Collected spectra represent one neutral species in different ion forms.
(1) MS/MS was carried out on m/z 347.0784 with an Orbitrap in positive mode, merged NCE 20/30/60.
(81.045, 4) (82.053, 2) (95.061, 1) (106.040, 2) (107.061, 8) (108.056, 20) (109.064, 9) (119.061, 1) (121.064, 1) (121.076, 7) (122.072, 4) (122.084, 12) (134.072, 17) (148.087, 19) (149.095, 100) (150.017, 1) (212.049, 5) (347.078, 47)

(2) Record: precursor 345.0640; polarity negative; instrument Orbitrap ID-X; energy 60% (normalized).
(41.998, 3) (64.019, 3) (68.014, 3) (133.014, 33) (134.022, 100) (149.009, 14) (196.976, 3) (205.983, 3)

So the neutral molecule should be 346.0711 from 347.0784 as [M+H]+, 346.0713 from 345.0640 as [M-H]-.
Formula: C13H13F3N4O2S
Fragments: from the [M+H]+ precursor, 149.095 C8H11N3+, 148.087 C8H10N3+, 134.072 C7H8N3+, 122.084 C7H10N2+, 108.056 C5H6N3+
Smiles: c1(C(F)(F)F)cc(S(=O)(=O)Nc2cnc(CC3CC3)nc2)c[nH]1
